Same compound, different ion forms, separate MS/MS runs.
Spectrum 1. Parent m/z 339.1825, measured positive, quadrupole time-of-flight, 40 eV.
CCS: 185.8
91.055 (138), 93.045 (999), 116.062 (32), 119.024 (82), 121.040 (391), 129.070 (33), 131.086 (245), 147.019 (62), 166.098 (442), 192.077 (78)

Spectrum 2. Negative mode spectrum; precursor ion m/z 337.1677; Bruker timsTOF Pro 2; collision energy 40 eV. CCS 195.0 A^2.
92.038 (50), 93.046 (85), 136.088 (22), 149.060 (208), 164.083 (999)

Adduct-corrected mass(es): 356.1858 from 339.1825 as [M+H-H2O]+, 356.1855 from 337.1677 as [M-H-H2O]-.
Formula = C19H24N4O3
Fragments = from the [M+H-H2O]+ precursor, 166.098 C8H12N3O+, 93.045 C5H5N2+, 91.055 C7H7+
Smiles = CN1CCCC(CNC(=O)c2cccc3c2OCO3)C1c1ccnn1C
Name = N-{[(2R,3S)-1-methyl-2-(1-methyl-1H-pyrazol-5-yl)piperidin-3-yl]methyl}-1,3-dioxaindane-4-carboxamide
